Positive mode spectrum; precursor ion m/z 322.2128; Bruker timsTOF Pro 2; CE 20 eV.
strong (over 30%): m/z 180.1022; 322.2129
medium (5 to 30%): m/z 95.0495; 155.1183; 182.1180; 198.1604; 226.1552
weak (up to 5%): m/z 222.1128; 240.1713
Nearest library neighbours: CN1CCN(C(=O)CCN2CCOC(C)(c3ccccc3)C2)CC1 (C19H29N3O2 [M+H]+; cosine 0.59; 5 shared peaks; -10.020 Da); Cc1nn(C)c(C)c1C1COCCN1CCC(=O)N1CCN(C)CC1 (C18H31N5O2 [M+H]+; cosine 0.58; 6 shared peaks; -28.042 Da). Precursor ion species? [M+H]+. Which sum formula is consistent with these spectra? C17H27N3O3. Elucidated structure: C1COC(c2ccc(C)o2)CN1CCC(=O)N1CCN(C)CC1.
